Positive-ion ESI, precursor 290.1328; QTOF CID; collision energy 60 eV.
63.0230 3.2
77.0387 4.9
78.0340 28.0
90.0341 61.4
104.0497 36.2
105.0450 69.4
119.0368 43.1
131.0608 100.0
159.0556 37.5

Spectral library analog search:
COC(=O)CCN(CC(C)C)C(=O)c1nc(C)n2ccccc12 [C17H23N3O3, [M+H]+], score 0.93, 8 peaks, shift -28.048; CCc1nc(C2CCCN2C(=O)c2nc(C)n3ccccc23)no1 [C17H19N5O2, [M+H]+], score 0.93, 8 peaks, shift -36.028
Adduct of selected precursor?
[M+H]+
So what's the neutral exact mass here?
289.1249
Identify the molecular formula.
C15H19N3OS
Formula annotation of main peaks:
159.0556 C9H7N2O+, 131.0608 C8H7N2+, 78.0340 C5H4N+
Which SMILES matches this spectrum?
Cc1nc(C(=O)N2CCSC(C)(C)C2)c2ccccn12
